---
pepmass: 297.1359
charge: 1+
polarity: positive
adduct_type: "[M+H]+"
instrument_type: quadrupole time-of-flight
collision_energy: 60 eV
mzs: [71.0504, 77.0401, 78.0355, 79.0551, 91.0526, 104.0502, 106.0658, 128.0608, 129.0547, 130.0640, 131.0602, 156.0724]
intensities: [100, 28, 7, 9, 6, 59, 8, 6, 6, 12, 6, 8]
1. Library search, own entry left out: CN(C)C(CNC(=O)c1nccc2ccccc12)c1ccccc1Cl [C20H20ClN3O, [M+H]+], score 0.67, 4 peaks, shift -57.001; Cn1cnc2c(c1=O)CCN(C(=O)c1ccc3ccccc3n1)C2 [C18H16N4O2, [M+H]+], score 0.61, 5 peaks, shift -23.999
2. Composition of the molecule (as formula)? C16H16N4O2
3. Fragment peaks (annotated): 131.0602 C8H7N2+, 79.0551 C6H7+, 77.0401 C6H5+, 71.0504 C4H7O+
4. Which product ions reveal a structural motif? 77.0401 = phenyl
5. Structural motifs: benzene ring, pyrazole
6. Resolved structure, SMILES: c1ccc(C(c2nc(C3CCCO3)no2)n2cccn2)cc1
